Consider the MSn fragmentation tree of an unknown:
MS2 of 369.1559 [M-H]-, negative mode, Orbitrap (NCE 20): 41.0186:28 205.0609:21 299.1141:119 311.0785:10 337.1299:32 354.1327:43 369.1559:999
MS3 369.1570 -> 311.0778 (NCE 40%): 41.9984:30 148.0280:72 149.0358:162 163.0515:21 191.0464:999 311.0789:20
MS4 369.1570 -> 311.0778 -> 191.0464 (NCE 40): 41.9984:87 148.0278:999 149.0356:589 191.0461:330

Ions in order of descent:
C19H21N4O4- -(C4H10)-> C15H11N4O4- -(C6H4N2O)-> C9H7N2O3-
{"formula": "C19H22N4O4", "smiles": "COc1ccc(NC(C)=O)cc1NC(=O)c1ccnc(NC(=O)C(C)C)c1"}
